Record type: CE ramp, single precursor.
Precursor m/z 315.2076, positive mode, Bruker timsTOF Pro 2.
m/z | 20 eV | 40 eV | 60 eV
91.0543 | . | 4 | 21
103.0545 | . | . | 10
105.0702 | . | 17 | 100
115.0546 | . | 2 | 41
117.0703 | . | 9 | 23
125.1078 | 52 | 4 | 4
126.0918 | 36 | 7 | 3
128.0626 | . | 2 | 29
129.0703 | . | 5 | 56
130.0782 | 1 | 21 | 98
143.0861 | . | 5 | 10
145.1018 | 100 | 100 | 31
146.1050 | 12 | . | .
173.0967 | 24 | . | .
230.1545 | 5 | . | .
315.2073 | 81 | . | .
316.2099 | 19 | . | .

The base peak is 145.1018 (C11H13+) when the collision energy is low and 105.0702 (C8H9+) when it is high.
Q: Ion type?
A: [M+H]+
Q: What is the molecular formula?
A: C19H26N2O2
Q: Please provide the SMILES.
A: Cc1cc(C)cc(C2(C(=O)NC(C)CN3CCCC3=O)CC2)c1
Q: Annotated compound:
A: 1-(3,5-dimethylphenyl)-N-[1-(2-oxopyrrolidin-1-yl)propan-2-yl]cyclopropane-1-carboxamide
